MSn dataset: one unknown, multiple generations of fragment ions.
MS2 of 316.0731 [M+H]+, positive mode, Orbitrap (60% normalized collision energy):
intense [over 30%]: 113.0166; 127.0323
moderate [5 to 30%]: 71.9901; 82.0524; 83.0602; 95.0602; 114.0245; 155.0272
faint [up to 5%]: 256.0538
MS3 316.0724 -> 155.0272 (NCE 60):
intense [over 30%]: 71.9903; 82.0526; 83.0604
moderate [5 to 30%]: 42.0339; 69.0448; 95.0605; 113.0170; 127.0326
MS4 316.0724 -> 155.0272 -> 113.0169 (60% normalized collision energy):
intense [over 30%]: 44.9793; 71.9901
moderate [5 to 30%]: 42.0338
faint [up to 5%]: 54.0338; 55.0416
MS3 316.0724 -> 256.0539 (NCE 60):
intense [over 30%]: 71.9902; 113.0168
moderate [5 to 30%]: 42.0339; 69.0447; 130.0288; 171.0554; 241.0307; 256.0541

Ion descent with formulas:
C13H13F3N3OS+ -(C7H6F3N)-> C6H7N2OS+ -(C2H2O)-> C4H5N2S+
C13H13F3N3OS+ -(F3H3)-> C13H10N3OS+
1. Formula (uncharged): C13H12F3N3OS
2. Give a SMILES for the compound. Cn1ccnc1SCC(=O)Nc1ccccc1C(F)(F)F
